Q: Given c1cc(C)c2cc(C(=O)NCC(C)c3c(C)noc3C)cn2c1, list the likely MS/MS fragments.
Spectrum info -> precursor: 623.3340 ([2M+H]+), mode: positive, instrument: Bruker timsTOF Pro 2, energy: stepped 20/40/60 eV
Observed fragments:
mz <- c(146.0629, 153.0711, 158.0586, 312.1702, 623.3342)
rel_int <- c(0.18, 0.19, 0.26, 1.00, 0.15)
label <- c("C9H8NO+", NA, NA, NA, NA)
Ion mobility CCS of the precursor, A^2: 236.1
